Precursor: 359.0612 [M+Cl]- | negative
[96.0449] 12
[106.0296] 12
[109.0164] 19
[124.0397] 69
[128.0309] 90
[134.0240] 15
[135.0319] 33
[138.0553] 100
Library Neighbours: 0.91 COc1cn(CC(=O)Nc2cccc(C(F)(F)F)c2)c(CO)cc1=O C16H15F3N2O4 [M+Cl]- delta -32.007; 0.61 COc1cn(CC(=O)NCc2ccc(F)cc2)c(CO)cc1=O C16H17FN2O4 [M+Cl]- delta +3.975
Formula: C15H14F2N2O4
Smiles: COc1cn(CC(=O)Nc2ccc(F)cc2F)c(CO)cc1=O
Instrument: Orbitrap ID-X
Collision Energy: NCE 60
